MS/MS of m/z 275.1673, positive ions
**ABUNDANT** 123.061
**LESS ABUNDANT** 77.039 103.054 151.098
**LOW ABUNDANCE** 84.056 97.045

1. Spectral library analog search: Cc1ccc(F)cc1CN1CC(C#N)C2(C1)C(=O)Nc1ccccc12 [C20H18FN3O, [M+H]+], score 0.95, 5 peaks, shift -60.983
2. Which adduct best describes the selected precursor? [M+H]+
3. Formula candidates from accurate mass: C14H26O3S (-0.9 ppm), C12H20F2N4O (-1.8 ppm), C15H19FN4 (+2.4 ppm), C9H21F3N4O2 (-6.0 ppm), C12H23FN4S (-9.9 ppm); 8 CHNOPSFCl formulas within 10 ppm
4. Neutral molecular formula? C15H19FN4
5. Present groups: tertiary amine, benzene ring, pyrrolidine, aryl fluoride
6. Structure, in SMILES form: Cc1nc(C2CCN(Cc3ccc(F)c(C)c3)C2)n[nH]1
7. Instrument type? Bruker timsTOF Pro 2
8. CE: 40 eV
9. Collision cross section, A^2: 165.8
